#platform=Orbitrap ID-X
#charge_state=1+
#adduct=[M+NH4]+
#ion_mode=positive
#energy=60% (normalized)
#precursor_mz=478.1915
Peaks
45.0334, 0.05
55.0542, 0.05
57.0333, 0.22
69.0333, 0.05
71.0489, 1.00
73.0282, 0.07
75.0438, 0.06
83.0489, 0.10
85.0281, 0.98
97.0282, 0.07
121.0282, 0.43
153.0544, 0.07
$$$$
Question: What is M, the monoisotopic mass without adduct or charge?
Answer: 460.1581
Question: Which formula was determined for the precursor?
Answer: C20H32NO12+
Question: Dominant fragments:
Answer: 121.0282 C7H5O2+; 85.0281 C4H5O2+; 83.0489 C5H7O+; 71.0489 C4H7O+; 57.0333 C3H5O+
Question: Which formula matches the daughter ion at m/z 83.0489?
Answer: C5H7O+
Question: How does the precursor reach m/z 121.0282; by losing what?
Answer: C13H27NO10
Question: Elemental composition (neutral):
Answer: C20H28O12
Question: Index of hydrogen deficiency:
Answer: 7
Question: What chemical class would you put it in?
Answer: Organic oxygen compounds > Organooxygen compounds > Carbohydrates and carbohydrate conjugates
Question: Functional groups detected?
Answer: ester, alcohol, methoxy, glycoside, benzene ring
Question: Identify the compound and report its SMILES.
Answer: COC(=O)c1ccccc1OC1OC(CO)C(O)C(O)C1OC1OC(C)C(O)C(O)C1O
